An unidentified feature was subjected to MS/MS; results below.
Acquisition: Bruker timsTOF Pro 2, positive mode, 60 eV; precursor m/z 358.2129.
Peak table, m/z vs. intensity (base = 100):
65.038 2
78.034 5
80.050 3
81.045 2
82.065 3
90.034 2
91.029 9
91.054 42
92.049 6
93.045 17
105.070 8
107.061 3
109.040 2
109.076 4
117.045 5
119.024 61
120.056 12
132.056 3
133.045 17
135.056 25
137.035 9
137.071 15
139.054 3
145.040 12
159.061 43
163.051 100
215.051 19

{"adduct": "[M+H]+", "formula": "C20H27N3O3", "smiles": "COCCn1cc(NC(=O)NC(CC(C)C)c2ccccc2)ccc1=O", "name": "3-[1-(2-methoxyethyl)-6-oxo-1,6-dihydropyridin-3-yl]-1-(3-methyl-1-phenylbutyl)urea"}
